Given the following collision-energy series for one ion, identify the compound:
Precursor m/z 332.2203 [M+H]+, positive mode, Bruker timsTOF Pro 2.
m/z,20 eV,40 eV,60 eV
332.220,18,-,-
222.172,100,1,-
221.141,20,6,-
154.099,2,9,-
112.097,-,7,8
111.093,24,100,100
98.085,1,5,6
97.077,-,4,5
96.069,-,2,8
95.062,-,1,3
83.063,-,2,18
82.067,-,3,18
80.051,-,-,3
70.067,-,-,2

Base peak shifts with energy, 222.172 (C11H20N5+) first, then 111.093 (C6H11N2+) at the top of the ramp.
- Which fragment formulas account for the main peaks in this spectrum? 222.172 C11H20N5+; 221.141 C11H17N4O+; 111.093 C6H11N2+; 82.067 C5H8N+
- Neutral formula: C16H25N7O
- Canonical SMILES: CCn1c(C)nnc1CN1CCN(C)C(c2nc(C3CC3)no2)C1
